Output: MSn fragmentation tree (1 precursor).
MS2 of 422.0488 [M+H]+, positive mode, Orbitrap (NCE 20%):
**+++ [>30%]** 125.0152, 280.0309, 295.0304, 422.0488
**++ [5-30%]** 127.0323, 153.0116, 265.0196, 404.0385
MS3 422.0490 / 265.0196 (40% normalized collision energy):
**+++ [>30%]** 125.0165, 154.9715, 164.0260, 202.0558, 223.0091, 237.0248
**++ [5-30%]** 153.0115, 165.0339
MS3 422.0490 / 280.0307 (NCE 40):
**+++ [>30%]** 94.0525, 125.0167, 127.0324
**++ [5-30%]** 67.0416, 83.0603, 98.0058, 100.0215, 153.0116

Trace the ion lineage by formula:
C19H18Cl2N3O2S+, minus C7H8ClNO gives C12H10ClN2OS+
C19H18Cl2N3O2S+, minus C7H7ClO gives C12H11ClN3OS+
Formula: C19H17Cl2N3O2S
Smiles: C(c1ccc(Cl)cc1)n1c(CO)cnc1SCC(=O)Nc1cccc(Cl)c1
